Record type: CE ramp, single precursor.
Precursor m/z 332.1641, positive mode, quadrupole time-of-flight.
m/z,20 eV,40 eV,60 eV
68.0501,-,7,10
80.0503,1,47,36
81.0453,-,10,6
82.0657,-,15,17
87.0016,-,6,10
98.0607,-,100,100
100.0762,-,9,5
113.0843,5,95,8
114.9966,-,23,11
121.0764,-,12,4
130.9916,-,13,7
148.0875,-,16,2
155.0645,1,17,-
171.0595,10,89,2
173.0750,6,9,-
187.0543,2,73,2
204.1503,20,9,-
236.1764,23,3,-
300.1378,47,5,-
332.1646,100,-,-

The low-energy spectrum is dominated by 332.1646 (C14H26N3O4S+), the high-energy spectrum by 98.0607 (C5H8NO+).
Which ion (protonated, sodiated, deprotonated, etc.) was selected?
[M+H]+
Elemental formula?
C14H25N3O4S
Enter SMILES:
n1(CC(C)C)cnc(S(=O)(=O)N2CC(OC)CC2COC)c1
Proposed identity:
4-{[(2S,4S)-4-methoxy-2-(methoxymethyl)pyrrolidin-1-yl]sulfonyl}-1-(2-methylpropyl)-1H-imidazole
